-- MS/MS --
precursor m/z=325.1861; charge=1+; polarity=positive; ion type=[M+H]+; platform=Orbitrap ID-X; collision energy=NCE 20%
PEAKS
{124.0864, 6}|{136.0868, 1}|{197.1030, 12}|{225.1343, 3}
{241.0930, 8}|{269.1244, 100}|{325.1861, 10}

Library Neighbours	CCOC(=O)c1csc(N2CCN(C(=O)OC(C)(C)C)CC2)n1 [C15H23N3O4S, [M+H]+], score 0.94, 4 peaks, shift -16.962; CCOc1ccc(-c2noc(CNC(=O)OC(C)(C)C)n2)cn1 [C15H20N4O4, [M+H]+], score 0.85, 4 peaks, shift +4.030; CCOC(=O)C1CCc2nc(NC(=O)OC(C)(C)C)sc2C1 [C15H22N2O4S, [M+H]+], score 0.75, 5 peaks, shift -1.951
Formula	C15H24N4O4
Class	Organoheterocyclic compounds / Pyrrolopyrazoles
Smiles	CCOC(=O)n1nc(N)c2c1C(C)(C)N(C(=O)OC(C)(C)C)C2
